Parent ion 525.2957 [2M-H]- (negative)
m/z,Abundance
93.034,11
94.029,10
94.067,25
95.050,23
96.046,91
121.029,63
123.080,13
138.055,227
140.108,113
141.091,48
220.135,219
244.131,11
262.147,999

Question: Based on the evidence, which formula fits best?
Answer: C15H21NO3
Question: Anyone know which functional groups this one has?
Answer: amide; phenol; benzene ring
Question: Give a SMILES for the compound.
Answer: O=C(CC1CCCCC1)NCc1cc(O)cc(O)c1
Question: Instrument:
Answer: Bruker timsTOF Pro 2
Question: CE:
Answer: 60 eV
Question: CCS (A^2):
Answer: 226.8
